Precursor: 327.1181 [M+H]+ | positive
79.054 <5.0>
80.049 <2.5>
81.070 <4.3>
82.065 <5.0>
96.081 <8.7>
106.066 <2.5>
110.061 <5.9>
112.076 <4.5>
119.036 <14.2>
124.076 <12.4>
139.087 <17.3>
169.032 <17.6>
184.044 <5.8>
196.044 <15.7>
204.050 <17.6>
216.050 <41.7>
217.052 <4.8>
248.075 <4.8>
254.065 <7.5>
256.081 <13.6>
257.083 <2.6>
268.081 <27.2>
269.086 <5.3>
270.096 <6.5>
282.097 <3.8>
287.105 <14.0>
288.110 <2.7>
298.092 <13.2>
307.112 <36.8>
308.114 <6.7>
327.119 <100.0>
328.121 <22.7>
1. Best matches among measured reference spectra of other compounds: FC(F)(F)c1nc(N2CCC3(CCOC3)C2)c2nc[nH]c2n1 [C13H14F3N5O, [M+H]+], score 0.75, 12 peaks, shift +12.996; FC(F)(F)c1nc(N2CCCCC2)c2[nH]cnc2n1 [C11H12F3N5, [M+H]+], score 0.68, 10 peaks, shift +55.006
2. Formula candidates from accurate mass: C16H23O3PS (+0.8 ppm), C13H13F3N6O (+1.6 ppm), C10H23ClN6S2 (-1.8 ppm), C15H19F5S (-5.9 ppm), C15H22ClF3S (+7.8 ppm); 65 CHNOPSFCl formulas within 10 ppm
3. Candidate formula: C13H13F3N6O
4. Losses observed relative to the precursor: FH (hydrogen fluoride) to 307.112
5. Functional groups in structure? lactam; pyrrolidine; imidazole; pyrimidine; trifluoromethyl
6. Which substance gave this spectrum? 7-[2-(trifluoromethyl)-9H-purin-6-yl]-2,7-diazaspiro[4.4]nonan-3-one
7. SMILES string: O=C1CC2(CCN(c3nc(C(F)(F)F)nc4[nH]cnc34)C2)CN1
8. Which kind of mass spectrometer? Bruker timsTOF Pro 2
9. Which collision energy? 40 eV
10. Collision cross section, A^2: 173.2
